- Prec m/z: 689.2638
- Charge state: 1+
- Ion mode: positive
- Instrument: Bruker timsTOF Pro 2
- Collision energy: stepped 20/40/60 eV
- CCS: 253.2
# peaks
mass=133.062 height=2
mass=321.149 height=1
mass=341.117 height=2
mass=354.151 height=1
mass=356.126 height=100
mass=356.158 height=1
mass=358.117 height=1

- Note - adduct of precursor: [2M+Na]+
- Which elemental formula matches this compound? C16H20ClN5O
- Which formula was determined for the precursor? C32H40Cl2N10NaO2+
- Structure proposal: Cc1nnc(CNc2ccc(Cl)cc2C(=O)N2CCCC2)n1C
